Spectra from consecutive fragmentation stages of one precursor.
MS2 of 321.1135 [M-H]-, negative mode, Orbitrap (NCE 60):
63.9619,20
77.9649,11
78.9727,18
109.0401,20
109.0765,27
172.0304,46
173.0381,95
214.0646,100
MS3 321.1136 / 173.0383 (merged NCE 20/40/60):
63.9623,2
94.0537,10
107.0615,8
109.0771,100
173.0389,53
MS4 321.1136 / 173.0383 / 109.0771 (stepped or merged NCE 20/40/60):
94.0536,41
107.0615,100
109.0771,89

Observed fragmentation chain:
C13H17N6O2S-, minus C7H8N4 gives C6H9N2O2S-, minus O2S gives C6H9N2-
Formula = C13H18N6O2S
Smiles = Cc1nn(C)c(C)c1S(=O)(=O)NC1CN(c2cnccn2)C1
